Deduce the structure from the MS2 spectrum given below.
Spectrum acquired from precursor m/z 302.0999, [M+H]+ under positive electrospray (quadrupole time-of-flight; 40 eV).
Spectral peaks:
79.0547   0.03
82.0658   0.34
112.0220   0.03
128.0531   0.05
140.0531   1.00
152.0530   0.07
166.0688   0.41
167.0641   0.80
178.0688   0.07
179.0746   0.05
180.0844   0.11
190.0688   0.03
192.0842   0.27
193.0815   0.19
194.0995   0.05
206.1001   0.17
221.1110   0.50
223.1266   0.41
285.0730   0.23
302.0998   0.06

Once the [M+H]+ adduct is accounted for, M = 302.0999 - 1.0073 = 301.0926 Da.
Within 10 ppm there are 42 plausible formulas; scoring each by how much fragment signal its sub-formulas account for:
C10H13F2N7S +1.7 ppm, 68%
C7H14F3N7OS -2.1 ppm, 64%
C12H19N3O2S2 +2.5 ppm, 87%
Since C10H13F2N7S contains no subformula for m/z 221.1110, and C12H19N3O2S2 yields C12H17N2S+, the latter is preferred.
In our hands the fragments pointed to C12H19N3O2S2: +2.5 ppm, RDBE 5.
Interpreting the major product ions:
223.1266 C12H19N2S+, loss of HNO2S
221.1110 C12H17N2S+, loss of H3NO2S
192.0842 C11H14NS+, loss of CH6N2O2S
167.0641 C8H11N2S+, loss of C4H9NO2S
166.0688 C9H12NS+, loss of C3H8N2O2S
140.0531 C7H10NS+, loss of C5H10N2O2S
82.0658 C5H8N+, loss of C7H12N2O2S2
The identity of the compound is NS(=O)(=O)N1CCC(c2nc3c(s2)CCCC3)CC1, formula C12H19N3O2S2.
